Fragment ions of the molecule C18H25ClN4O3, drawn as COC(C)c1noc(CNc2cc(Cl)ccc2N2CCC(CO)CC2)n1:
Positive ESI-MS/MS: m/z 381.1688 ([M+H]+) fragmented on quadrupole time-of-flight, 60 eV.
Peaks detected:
DOMINANT	237.079, 217.053, 207.066, 193.052, 181.044, 180.041, 179.038, 167.038, 166.029, 165.022, 153.022
